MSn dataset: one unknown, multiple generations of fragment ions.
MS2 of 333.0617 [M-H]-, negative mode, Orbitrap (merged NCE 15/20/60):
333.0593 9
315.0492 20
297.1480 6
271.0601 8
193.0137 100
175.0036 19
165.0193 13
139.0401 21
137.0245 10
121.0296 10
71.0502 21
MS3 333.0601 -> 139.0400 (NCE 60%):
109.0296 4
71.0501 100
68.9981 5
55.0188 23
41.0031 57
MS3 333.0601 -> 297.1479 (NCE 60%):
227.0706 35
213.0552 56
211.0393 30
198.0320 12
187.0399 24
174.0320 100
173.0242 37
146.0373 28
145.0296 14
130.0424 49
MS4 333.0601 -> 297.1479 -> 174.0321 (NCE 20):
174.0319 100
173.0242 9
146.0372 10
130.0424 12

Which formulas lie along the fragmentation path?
C16H13O8- -(C9H6O5)-> C7H7O3-
Formula	C16H14O8
Np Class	Shikimates and Phenylpropanoids; Flavonoids; Dihydroflavonols
Name	Cedrin
Smiles	Cc1c(O)cc2c(c1O)C(=O)C(O)C(c1cc(O)c(O)c(O)c1)O2
